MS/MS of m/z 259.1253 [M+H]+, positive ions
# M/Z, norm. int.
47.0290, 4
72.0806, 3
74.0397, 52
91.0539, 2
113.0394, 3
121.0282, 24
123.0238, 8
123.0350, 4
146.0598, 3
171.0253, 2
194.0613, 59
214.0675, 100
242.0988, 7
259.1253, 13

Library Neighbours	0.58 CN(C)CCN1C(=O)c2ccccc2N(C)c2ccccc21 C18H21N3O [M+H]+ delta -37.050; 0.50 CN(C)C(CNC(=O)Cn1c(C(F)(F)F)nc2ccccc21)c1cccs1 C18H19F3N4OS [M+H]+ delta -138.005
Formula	C12H16F2N2O2
Fragments	242.0988 C12H14F2NO2+; 214.0675 C10H10F2NO2+; 194.0613 C10H9FNO2+; 123.0238 C7H4FO+; 121.0282 C7H5O2+
Neutral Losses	H3N (ammonia) to 242.0988, C2H7N (dimethylamine or ethylamine) to 214.0675
Smiles	CCNCCNC(=O)c1ccccc1OC(F)F
Instrument	Orbitrap ID-X
Collision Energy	stepped or merged NCE 20/30/60
